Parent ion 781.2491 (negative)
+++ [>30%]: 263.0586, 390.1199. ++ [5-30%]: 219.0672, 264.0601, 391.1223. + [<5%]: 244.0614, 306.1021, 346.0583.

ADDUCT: [2M-H]-
NEUTRAL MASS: 391.1299
FORMULA: C19H22ClN3O4
SMILES: Clc1ccccc1Cn1nc(C)c(C(=O)N2CCOC(CC(=O)O)C2)c1C
INSTRUMENT: Bruker timsTOF Pro 2
COLLISION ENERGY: 60 eV
CCS: 265.6
